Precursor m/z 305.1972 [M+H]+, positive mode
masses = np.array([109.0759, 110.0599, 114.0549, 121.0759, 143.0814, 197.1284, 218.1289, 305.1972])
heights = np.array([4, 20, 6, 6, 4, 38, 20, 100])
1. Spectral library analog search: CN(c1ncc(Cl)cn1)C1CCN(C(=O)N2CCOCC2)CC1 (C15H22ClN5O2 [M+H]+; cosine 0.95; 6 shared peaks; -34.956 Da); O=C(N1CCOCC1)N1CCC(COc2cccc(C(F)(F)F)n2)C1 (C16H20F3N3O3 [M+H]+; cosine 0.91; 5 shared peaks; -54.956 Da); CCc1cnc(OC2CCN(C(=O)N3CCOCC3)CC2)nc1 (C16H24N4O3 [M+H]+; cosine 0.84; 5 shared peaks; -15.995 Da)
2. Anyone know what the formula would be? C16H24N4O2
3. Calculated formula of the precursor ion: C16H25N4O2+
4. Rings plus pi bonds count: 7
5. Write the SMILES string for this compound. CN(c1ccccn1)C1CCN(C(=O)N2CCOCC2)CC1
6. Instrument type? Orbitrap ID-X
7. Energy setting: NCE 20%
